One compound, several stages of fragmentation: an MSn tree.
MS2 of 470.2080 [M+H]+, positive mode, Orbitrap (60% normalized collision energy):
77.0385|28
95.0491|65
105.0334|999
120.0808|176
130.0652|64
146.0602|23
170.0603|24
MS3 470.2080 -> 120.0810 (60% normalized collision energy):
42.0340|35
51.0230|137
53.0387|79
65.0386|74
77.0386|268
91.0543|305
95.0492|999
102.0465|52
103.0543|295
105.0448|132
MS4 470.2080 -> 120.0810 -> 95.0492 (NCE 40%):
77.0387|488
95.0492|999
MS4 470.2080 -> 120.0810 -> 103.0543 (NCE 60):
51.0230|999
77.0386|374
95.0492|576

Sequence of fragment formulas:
C28H28N3O4+ -(C20H18N2O4)-> C8H10N+ -(H3N)-> C8H7+
{"formula": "C28H27N3O4", "smiles": "COC(=O)C(Cc1ccccc1)NC(=O)C(Cc1c[nH]c2ccccc12)NC(=O)c1ccccc1"}
